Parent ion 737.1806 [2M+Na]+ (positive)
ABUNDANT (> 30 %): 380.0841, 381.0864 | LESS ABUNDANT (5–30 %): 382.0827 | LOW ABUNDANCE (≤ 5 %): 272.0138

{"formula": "C18H16FN3O2S", "instrument": "Bruker timsTOF Pro 2", "collision_energy": "20/40/60 eV combined", "ccs": "264.3"}
